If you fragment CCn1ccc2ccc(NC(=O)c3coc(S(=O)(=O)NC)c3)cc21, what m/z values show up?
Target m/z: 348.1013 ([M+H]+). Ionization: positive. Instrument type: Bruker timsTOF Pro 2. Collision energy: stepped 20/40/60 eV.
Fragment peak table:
(83.0130,9);(159.0924,14);(188.0016,37);(197.0714,9);(197.1074,9);(225.1023,13);(253.0968,19);(348.1014,100)
Ion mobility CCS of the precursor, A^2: 189.2
